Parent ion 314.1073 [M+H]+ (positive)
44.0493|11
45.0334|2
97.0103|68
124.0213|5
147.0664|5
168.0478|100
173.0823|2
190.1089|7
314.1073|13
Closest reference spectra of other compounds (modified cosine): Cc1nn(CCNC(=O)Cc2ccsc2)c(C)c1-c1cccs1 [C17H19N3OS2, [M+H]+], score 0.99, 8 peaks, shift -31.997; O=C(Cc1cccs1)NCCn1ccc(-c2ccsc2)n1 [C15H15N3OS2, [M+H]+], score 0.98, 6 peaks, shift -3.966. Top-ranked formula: C15H15N5OS. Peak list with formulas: 168.0478 C8H10NOS+, 97.0103 C5H5S+, 44.0493 C2H6N+. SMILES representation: C(C(=O)NCCn1ccc(-c2cnccn2)n1)c1ccsc1. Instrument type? Orbitrap ID-X. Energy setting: NCE 20/30/60 merged.
